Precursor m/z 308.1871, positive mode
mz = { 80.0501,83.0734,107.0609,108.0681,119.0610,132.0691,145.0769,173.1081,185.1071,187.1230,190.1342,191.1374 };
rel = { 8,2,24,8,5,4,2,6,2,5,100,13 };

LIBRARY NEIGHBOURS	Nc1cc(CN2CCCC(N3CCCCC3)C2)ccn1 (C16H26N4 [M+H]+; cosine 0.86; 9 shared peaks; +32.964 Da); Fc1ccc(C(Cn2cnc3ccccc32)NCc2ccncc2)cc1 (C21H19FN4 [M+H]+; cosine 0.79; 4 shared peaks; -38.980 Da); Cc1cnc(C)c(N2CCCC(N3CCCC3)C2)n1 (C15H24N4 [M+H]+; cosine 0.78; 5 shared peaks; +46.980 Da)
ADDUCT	[M+H]+
FORMULA	C18H21N5
PRECURSOR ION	C18H22N5+
FRAGMENTS	190.1342 C11H16N3+; 173.1081 C11H13N2+; 119.0610 C7H7N2+; 107.0609 C6H7N2+; 80.0501 C5H6N+
SMILES	Nc1cc(CN2CCCCC2c2nc3ccccc3[nH]2)ccn1
INSTRUMENT	Bruker timsTOF Pro 2
COLLISION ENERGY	40 eV
CCS	170.3
